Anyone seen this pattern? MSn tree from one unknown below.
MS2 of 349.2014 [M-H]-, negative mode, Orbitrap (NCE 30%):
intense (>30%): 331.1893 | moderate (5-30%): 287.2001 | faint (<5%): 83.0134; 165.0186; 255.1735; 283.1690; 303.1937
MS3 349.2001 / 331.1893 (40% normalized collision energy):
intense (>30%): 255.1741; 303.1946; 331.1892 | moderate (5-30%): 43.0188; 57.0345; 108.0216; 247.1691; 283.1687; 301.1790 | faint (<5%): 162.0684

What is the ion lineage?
C20H29O5-, minus H2O gives C20H27O4-
Which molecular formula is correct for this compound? C20H30O5. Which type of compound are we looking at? Prenol lipids / Terpene lactones. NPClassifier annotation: Terpenoids > Diterpenoids > Labdane diterpenoids. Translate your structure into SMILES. C=C1CCC2C(C)(CO)C(O)CCC2(C)C1CC(O)C1=CCOC1=O.
